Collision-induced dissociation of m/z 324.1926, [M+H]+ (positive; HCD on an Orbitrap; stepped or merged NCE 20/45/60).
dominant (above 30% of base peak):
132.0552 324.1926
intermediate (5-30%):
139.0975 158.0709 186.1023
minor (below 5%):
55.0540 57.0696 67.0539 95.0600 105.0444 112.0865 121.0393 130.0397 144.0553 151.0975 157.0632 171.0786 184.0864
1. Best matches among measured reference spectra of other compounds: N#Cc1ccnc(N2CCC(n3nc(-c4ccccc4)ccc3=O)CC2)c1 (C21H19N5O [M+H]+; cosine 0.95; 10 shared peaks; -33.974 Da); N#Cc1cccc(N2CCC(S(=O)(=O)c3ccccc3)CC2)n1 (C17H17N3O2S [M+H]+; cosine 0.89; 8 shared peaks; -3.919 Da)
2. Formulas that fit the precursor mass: C9H25N9O2S (+0.4 ppm), C17H21N7 (-1.6 ppm), C16H25N3O4 (+2.5 ppm), C14H30NO5P (-2.6 ppm), C14H27F2N3OS (+3.2 ppm); 11 CHNOPSFCl formulas within 5 ppm
3. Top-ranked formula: C17H21N7
4. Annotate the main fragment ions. 186.1023 C11H12N3+; 158.0709 C9H8N3+; 139.0975 C6H11N4+; 132.0552 C7H6N3+; 67.0539 C5H7+; 57.0696 C4H9+; 55.0540 C4H7+
5. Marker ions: 57.0696 = butyl cation
6. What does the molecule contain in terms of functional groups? nitrile; pyridine; piperidine; pyrimidine
7. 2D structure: N(C)(C)c1cc(NC2CCN(c3cc(C#N)ccn3)CC2)ncn1
